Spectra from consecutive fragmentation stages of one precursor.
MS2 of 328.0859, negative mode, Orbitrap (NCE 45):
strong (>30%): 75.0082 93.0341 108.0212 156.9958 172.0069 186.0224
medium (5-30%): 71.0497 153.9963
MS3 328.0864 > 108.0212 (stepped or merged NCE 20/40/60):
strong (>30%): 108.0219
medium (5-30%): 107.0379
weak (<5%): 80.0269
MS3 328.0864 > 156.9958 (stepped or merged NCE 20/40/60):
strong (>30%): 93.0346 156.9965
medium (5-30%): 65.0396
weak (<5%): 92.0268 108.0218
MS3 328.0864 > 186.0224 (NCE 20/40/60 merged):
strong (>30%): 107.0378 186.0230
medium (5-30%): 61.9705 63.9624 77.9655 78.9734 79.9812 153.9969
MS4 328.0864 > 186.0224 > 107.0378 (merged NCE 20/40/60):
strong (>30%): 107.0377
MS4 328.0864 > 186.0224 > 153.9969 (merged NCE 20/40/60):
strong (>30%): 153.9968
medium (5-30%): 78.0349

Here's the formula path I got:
C14H18NO6S- -(C8H13NO3)-> C6H5O3S-
C14H18NO6S- -(C7H10O3)-> C7H8NO3S- -(CH3O2S)-> C6H5NO-
C14H18NO6S- -(C7H10O3)-> C7H8NO3S- -(CH4O)-> C6H4NO2S-
1. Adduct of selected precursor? [M-H]-
2. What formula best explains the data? C14H19NO6S
3. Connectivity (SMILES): COc1ccccc1S(=O)(=O)N1CCC(OCC(=O)O)CC1
